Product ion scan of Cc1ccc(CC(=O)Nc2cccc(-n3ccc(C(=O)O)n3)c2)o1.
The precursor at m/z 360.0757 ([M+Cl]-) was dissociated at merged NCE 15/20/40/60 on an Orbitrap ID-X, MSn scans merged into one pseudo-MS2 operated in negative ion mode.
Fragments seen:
strong (>30%): 184.0517 [C10H6N3O-] 280.1088 [C16H14N3O2-] 324.0985 [C17H14N3O4-]
